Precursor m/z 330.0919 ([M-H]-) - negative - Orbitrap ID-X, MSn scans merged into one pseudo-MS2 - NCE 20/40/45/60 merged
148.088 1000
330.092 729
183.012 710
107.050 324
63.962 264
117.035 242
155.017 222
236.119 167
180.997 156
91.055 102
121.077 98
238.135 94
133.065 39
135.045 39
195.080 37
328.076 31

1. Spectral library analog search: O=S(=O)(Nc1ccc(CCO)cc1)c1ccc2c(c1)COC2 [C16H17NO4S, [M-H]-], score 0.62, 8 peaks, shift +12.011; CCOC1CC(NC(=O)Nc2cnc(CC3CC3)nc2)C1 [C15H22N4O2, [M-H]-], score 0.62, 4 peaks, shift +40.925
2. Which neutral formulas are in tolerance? C16H17N3O3S (+0.3 ppm), C11H20F2NO6P (-1.4 ppm), C13H15F2N3O5 (+3.6 ppm); 34 CHNOPSFCl formulas within 5 ppm
3. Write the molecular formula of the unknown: C16H17N3O3S
4. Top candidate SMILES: c12cc(S(=O)(=O)Nc3cnc(CC4CC4)nc3)ccc1COC2
5. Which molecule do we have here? N-[2-(cyclopropylmethyl)pyrimidin-5-yl]-1,3-dihydro-2-benzofuran-5-sulfonamide
